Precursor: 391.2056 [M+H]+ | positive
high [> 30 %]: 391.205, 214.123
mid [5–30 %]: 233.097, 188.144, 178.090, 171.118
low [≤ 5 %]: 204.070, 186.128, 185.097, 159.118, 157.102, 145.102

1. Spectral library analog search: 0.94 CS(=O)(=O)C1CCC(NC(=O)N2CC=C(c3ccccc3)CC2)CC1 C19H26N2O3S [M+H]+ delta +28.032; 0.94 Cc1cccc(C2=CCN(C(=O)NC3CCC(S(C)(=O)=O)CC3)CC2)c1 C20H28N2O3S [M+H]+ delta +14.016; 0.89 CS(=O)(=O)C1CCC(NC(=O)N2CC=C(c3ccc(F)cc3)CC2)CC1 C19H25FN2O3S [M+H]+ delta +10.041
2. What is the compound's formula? C21H30N2O3S
3. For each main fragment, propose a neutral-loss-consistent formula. 214.123 C14H16NO+, 188.144 C13H18N+, 186.128 C13H16N+, 185.097 C13H13O+, 178.090 C7H16NO2S+, 171.118 C13H15+, 157.102 C12H13+
4. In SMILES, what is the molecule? Cc1cc(C)cc(C2=CCN(C(=O)NC3CCC(S(C)(=O)=O)CC3)CC2)c1
5. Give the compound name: 4-(3,5-dimethylphenyl)-N-(4-methanesulfonylcyclohexyl)-1,2,3,6-tetrahydropyridine-1-carboxamide
6. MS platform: Bruker timsTOF Pro 2
7. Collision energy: 20 eV
8. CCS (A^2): 207.0
